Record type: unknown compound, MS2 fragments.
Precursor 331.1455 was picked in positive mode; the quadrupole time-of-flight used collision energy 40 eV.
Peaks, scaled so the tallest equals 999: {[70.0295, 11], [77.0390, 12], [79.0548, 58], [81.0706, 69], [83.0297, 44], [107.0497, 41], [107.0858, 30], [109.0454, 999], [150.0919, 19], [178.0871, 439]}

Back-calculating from [M+H]+, 331.1455 - 1.0073 yields a neutral mass of 330.1382 Da.
Within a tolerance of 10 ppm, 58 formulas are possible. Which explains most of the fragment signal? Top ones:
C18H19FN2O3 +0.8 ppm, 100%
C11H19FN8OS -1.3 ppm, 100%
C15H20F2N2O4 -2.7 ppm, 100%
C11H16F2N8O2 +5.4 ppm, 100%
Equal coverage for C18H19FN2O3 and C15H20F2N2O4 in the MS/MS; the formula we report is C18H19FN2O3 (+0.8 ppm, RDBE 10).
Top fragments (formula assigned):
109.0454 C7H6F+, loss of C11H14N2O3; fluorobenzyl
107.0497 C7H7O+, loss of C11H13FN2O2
81.0706 C6H9+, loss of C12H11FN2O3
79.0548 C6H7+, loss of C12H13FN2O3
Spectrum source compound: O=C1C2CC=CCC2C(=O)N1C(C)C(=O)NCc1ccc(F)cc1, C18H19FN2O3.
